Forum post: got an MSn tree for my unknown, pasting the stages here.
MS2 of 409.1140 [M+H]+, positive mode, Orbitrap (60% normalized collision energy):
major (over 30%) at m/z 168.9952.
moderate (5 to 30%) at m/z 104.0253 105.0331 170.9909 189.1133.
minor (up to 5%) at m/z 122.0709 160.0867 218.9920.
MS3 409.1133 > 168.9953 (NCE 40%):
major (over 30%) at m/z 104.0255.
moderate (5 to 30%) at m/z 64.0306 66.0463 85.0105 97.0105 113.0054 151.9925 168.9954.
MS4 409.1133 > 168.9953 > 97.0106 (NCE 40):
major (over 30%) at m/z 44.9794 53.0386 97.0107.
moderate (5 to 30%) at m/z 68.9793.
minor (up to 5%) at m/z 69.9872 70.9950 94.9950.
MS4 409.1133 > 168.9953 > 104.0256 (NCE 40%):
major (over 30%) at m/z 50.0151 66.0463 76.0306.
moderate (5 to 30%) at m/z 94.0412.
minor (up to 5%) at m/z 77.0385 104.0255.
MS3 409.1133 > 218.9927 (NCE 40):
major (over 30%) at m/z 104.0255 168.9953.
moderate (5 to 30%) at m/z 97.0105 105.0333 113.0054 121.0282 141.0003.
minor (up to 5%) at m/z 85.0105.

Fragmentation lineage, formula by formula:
C18H19F2N4O3S+ -(C11H14F2N4)-> C7H5O3S+ -(C2O3)-> C5H5S+
C18H19F2N4O3S+ -(C11H14F2N4)-> C7H5O3S+ -(HO2S)-> C7H4O+
C18H19F2N4O3S+ -(C10H14N4)-> C8H5F2O3S+
FORMULA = C18H18F2N4O3S
SMILES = O=C(c1ccccc1S(=O)(=O)C(F)F)N1CC2CN(c3cnccn3)CC2C1
